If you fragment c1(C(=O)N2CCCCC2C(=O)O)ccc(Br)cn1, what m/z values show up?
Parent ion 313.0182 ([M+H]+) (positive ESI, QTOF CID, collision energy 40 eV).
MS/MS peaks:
#Peak m/z;RA
267.0131;151
183.9400;429
173.9558;28
155.9450;999
CCS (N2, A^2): 159.5
